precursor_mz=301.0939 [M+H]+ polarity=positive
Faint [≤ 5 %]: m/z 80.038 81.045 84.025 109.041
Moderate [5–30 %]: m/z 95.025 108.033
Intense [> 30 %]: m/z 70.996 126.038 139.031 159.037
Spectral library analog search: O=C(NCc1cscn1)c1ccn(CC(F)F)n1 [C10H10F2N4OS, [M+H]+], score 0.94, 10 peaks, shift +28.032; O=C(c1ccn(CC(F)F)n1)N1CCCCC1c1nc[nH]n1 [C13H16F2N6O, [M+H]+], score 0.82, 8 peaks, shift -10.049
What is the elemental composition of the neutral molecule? C12H14F2N4OS
Main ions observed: 159.037 C6H5F2N2O+, 139.031 C6H4FN2O+, 108.033 C5H4N2O+, 95.025 C4H3N2O+
Annotated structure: CCc1nc(CNC(=O)c2ccn(CC(F)F)n2)cs1
Instrument: Bruker timsTOF Pro 2
CE: 60 eV
CCS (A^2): 167.5
